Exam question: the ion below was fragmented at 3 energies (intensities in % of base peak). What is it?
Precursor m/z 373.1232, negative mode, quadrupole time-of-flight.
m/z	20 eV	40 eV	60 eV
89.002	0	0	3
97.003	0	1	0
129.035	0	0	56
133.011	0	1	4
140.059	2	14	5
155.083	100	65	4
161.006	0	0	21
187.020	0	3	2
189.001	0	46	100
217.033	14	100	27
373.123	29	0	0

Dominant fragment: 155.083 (C7H11N2O2-) at low energy, 189.001 (C10H5O2S-) at high energy.
{"adduct": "[M-H]-", "formula": "C19H22N2O4S", "smiles": "CCCNC(=O)C(C)NC(=O)c1ccc(-c2ccc3c(c2)OCCO3)s1"}
